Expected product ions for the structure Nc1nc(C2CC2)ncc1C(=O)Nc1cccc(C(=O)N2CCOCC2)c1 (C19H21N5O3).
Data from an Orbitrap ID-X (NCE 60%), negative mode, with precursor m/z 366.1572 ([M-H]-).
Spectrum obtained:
41.9981; 25 CNO-
50.0032; 2 C3N-
65.0142; 3
65.9981; 3 C3NO-
66.0345; 60 C4H4N-
67.0298; 54
92.0251; 17 C4H2N3-
92.0503; 7 C6H6N-
134.0722; 100 C7H8N3-
136.0403; 15
160.0516; 16 C8H6N3O-
205.0984; 10 C11H13N2O2-
209.0960; 2
210.1039; 37 C13H12N3-
230.0942; 3
254.0935; 2
323.1529; 11 C18H19N4O2-
348.1477; 2 C19H18N5O2-
